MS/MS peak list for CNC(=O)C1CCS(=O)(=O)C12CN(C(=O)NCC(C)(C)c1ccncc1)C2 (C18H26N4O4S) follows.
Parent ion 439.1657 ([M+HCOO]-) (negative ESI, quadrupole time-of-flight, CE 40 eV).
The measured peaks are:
productMz = { 217.0654, 64.9702, 63.9627, 96.0819, 128.0163, 160.0460, 153.1015 };
ab = { 100, 7, 6, 5, 3, 3, 2 };
